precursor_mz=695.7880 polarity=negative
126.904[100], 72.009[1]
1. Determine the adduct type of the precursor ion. [M+HCOO]-
2. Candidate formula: C15H12I3NO4
3. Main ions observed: 126.904 I-
4. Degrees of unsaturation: 9
5. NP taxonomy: Amino acids and Peptides; Small peptides; Aminoacids
6. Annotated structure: NC(Cc1cc(I)c(Oc2ccc(O)c(I)c2)c(I)c1)C(=O)O
7. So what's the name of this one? liothyronine
8. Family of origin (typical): Hominidae
9. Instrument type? Orbitrap ID-X
10. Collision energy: NCE 60%
